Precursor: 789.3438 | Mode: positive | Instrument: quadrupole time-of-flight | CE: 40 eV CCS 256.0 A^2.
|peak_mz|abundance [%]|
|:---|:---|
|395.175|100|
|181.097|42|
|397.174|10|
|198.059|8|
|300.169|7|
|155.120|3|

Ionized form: [2M+H]+
Which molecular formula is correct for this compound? C18H26N4O4S
Identify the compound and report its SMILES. CNS(=O)(=O)Cc1ccc(CNC(=O)N2CCCC3C(=O)N(C)CC32)cc1
